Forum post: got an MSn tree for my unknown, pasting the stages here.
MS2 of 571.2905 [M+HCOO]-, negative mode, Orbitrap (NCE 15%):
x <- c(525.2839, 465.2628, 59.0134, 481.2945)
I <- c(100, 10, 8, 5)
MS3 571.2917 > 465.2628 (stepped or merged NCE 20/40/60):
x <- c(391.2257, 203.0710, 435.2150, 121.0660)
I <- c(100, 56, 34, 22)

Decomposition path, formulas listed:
C32H43O9- -(C3H6O4)-> C29H37O5-
formula: C31H42O7
smiles: C(C)(C)=CCCC(C(=O)O)=C1C(OC(C)=O)CC2(C)C1CCC1C3(C)C=CC(=O)C(C)C3C(O)C(=O)C12C
name: Helvolinic acid
